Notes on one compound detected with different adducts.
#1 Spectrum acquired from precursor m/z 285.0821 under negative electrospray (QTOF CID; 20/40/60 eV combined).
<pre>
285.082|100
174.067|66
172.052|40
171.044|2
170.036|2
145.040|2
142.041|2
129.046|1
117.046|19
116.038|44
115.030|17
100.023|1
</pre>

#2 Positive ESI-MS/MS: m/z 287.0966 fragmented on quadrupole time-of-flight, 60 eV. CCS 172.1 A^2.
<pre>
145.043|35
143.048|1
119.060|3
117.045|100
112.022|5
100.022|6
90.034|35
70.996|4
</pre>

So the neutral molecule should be 286.0894 from 285.0821 as [M-H]-; 286.0893 from 287.0966 as [M+H]+.
- From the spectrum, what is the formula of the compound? C14H14N4OS
- Write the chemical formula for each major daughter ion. from the [M-H]- precursor, 174.067 C9H8N3O-, 172.052 C9H6N3O-, 117.046 C7H5N2-, 116.038 C7H4N2-, 115.030 C7H3N2-
- 2D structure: Cc1ncc(CN(C)C(=O)c2ccc3[nH]cnc3c2)s1
